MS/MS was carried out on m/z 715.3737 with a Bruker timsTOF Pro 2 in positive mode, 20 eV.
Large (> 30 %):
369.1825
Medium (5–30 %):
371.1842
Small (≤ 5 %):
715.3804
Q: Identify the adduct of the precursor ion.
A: [2M+Na]+
Q: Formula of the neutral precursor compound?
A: C16H30N2O4S
Q: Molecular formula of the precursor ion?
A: C32H60N4NaO8S2+
